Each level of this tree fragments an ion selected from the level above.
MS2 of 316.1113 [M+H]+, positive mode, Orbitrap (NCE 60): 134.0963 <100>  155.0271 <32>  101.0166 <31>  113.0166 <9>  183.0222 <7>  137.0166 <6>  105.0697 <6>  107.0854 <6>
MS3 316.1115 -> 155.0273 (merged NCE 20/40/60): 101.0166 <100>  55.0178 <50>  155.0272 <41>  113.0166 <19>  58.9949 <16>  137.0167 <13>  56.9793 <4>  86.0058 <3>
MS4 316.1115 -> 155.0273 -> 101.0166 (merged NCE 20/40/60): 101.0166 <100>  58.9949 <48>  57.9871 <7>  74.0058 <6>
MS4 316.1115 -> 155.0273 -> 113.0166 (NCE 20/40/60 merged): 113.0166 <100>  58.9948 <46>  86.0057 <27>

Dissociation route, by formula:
C16H18N3O2S+ -(C10H11NO)-> C6H7N2OS+ -(C3H2O)-> C3H5N2S+
C16H18N3O2S+ -(C10H11NO)-> C6H7N2OS+ -(C2H2O)-> C4H5N2S+
formula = C16H17N3O2S
smiles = Cc1cc(C)cc(N2CC(C(=O)Nc3nccs3)CC2=O)c1
